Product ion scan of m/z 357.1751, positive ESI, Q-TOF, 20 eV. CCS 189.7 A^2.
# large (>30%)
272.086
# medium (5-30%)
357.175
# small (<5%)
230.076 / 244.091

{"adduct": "[M+H]+", "formula": "C19H24N4OS", "precursor_ion": "C19H25N4OS+", "smiles": "CC1CC(NC(=O)CSc2nc3ccccc3nc2N2CCCC2)C1"}
